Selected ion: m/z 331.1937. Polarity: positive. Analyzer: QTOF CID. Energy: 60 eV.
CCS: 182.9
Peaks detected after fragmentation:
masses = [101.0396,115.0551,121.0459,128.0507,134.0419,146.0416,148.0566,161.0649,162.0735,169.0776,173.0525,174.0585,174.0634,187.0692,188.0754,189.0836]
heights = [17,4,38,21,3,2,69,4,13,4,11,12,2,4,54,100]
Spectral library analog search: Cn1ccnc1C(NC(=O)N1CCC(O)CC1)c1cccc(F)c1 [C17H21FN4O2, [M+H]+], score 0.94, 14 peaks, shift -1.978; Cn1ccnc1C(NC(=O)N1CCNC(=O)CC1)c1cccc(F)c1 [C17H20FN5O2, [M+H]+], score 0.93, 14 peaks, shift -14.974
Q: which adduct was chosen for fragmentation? [M+H]+
Determine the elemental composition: C18H23FN4O
Rings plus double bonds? 9
Candidate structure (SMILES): Cn1ccnc1C(NC(=O)NC1CCCCC1)c1cccc(F)c1
What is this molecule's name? 3-cyclohexyl-1-[(3-fluorophenyl)(1-methyl-1H-imidazol-2-yl)methyl]urea
